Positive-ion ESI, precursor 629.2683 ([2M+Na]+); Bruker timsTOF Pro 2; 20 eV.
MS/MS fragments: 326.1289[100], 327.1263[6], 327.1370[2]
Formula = C16H18FN3O2
Precursor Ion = C32H36F2N6NaO4+
